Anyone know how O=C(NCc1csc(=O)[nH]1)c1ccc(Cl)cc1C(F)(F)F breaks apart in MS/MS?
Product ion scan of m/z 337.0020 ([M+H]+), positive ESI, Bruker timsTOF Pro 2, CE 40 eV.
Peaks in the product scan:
ABUNDANT [above 30% of base peak]: m/z 206.9823
LESS ABUNDANT [5-30%]: m/z 178.9874, 163.9903, 114.0013, 204.0028, 183.9963, 70.0294
